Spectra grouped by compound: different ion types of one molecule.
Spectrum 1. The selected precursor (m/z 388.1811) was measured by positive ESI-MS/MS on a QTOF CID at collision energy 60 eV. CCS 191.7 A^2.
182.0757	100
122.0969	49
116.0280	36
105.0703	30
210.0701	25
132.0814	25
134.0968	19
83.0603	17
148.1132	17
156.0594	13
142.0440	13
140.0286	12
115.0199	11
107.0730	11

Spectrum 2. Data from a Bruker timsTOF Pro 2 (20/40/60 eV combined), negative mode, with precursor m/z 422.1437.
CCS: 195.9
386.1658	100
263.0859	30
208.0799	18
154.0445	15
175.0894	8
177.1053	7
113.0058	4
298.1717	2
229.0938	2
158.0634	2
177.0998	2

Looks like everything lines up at 387.1738 from 388.1811 as [M+H]+, 387.1743 from 422.1437 as [M+Cl]- neutral.
Formula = C19H25N5O2S
Fragments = from the [M+Cl]- precursor, 386.1658 C19H24N5O2S-; 263.0859 C13H15N2O2S-; 154.0445 C6H8N3S-
Smiles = CC(Sc1nnc(C)n1CC=C)C(=O)NCC(=O)Nc1c(C)cccc1C
